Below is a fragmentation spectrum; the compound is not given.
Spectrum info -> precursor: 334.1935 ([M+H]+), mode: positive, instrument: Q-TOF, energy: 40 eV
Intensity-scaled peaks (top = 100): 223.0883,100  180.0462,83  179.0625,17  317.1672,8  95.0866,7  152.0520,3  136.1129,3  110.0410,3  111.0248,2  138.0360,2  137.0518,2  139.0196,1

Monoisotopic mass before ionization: 333.1853
Q: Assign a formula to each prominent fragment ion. 223.0883 C11H12FN2O2+; 180.0462 C9H7FNO2+; 179.0625 C9H8FN2O+
Annotate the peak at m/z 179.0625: C9H8FN2O+
Based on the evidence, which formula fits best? C18H24FN3O2
In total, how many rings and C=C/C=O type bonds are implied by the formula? 8
Substructure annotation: amide; secondary amine; benzene ring; piperazine; aryl fluoride
Proposed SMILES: C1N(C(=O)c2cc(NC(C)=O)ccc2F)CCNC12CCCCC2
